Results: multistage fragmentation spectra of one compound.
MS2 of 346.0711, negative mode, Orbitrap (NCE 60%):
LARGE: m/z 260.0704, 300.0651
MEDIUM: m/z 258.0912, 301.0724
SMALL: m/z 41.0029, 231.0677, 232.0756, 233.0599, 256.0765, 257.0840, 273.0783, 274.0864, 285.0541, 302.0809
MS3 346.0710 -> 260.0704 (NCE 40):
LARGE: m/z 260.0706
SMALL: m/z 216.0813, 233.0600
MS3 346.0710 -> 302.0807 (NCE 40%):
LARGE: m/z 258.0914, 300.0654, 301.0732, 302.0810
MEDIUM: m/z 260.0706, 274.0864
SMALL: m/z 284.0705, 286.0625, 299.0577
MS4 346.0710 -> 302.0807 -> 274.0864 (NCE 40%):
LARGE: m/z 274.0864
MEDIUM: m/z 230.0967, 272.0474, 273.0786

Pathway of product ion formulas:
C20H12NO5- -(CO2)-> C19H12NO3- -(CO)-> C18H12NO2-
Identify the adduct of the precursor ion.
[M-H]-
Formula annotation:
C20H13NO5
Which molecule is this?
5-Aminofluorescein
Annotation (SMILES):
Nc1ccc2c(c1)C(=O)OC21c2ccc(O)cc2Oc2cc(O)ccc21
